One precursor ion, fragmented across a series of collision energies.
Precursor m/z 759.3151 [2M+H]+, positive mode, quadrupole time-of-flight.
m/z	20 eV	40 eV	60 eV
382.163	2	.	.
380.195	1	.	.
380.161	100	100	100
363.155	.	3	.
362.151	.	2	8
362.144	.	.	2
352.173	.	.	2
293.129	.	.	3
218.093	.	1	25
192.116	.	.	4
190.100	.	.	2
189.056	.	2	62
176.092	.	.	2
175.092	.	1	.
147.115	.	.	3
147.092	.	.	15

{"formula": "C21H21N3O4", "smiles": "COc1cccc2c(C)c(C(=O)NC3CCCN(c4cccnc4)C3=O)oc12"}
